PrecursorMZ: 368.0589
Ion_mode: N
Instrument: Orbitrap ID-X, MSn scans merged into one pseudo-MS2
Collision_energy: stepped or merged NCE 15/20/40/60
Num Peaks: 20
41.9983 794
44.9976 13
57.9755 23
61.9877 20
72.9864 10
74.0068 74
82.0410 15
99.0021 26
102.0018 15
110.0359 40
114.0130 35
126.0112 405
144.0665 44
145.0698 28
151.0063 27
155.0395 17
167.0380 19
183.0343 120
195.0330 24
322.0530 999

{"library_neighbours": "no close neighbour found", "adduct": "[M+HCOO]-", "candidate_formulas": "C13H14ClN5OS (-0.2 ppm), C7H13ClF3N5O4 (-0.4 ppm), C9H15FN5O3PS (-3.2 ppm), C8H9ClF3N9 (-4.5 ppm); 40 CHNOPSFCl formulas within 5 ppm", "formula": "C13H14ClN5OS", "fragments": "322.0530 C13H13ClN5OS-; 183.0343 C6H7N4OS-; 126.0112 C6H5ClN-; 110.0359 C4H4N3O-; 41.9983 CNO-", "diagnostic_ions": "41.9983 = cyanate", "smiles": "C1C(NC(=O)Nc2cccc(Cl)c2)CN1c1nnc(C)s1", "name": "1-(3-Chlorophenyl)-3-[1-(5-methyl-1,3,4-thiadiazol-2-yl)azetidin-3-yl]urea"}
